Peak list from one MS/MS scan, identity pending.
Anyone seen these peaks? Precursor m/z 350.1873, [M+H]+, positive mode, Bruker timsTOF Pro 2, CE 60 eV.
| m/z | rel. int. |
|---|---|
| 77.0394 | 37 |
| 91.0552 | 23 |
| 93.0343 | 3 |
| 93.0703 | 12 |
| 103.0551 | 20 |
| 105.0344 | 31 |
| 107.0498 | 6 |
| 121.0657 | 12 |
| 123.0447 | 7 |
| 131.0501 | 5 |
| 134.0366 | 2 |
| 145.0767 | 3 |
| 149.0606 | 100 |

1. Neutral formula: C21H23N3O2
2. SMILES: c1cc(CN2CCC(c3c[nH]c4ncccc34)CC2)c2c(c1)OCCO2
